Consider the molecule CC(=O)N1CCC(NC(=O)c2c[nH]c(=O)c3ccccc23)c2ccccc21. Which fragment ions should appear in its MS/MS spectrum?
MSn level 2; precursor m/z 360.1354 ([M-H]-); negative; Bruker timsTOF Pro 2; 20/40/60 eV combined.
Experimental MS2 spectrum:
144.0452:71 [C9H6NO-] 187.0512:13 [C10H7N2O2-] 318.1260:18 [C19H16N3O2-] 360.1354:100 [C21H18N3O3-]
CCS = 195.3
